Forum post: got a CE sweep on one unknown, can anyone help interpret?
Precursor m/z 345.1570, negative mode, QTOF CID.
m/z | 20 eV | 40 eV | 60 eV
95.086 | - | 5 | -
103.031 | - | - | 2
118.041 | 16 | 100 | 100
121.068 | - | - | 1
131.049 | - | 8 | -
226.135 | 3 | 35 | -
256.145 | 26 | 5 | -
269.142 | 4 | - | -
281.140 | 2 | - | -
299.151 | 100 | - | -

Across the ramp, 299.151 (C16H19N4O2-) is the base peak at the low end and 118.041 (C6H4N3-) at the high end.
1. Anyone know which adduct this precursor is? [M+HCOO]-
2. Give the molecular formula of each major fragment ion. 299.151 C16H19N4O2-, 256.145 C15H18N3O-, 226.135 C14H16N3-, 118.041 C6H4N3-
3. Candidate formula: C16H20N4O2
4. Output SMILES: N#Cc1cc(N2CCC(C3OCCC3C(N)=O)CC2)ccn1
5. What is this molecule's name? (2R,3S)-2-[1-(2-cyanopyridin-4-yl)piperidin-4-yl]oxolane-3-carboxamide
